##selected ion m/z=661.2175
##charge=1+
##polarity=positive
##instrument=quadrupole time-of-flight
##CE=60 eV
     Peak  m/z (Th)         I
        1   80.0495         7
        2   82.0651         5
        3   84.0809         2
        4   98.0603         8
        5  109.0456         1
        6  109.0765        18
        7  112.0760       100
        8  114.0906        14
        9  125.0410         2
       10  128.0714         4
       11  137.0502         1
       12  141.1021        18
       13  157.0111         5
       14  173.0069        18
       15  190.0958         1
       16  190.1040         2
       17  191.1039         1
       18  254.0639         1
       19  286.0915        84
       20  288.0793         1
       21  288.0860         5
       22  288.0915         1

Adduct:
[2M+H]+
Anyone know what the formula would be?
C14H19FN2O4S
Fragmentation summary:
173.0069 C7H6FO2S+; 141.1021 C7H13N2O+; 114.0906 C6H12NO+; 112.0760 C6H10NO+; 109.0765 C6H9N2+; 98.0603 C5H8NO+; 82.0651 C5H8N+; 80.0495 C5H6N+
Suggested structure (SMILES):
COCC1(C(N)=O)CCCN1S(=O)(=O)c1ccc(C)cc1F
